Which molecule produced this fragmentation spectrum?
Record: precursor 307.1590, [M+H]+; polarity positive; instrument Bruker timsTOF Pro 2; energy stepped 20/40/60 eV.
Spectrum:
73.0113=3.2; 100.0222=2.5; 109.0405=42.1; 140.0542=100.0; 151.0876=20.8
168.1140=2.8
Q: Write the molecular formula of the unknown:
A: C15H22N4OS
Q: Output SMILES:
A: Cc1cnc(C(C)(C)NC(=O)c2cnn(C(C)C)c2C)s1
